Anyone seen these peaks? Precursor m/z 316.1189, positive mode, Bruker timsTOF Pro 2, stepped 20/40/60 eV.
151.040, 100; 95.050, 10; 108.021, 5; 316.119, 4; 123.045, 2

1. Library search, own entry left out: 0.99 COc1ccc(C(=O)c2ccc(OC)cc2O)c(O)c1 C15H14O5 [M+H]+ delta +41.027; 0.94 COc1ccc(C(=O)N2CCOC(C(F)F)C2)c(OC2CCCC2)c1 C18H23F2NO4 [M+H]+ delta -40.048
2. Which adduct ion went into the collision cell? [M+H]+
3. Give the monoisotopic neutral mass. 315.1107
4. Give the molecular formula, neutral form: C17H17NO5
5. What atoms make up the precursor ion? C17H18NO5+
6. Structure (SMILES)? COc1ccc(C(=O)NCC2COc3ccccc3O2)c(O)c1
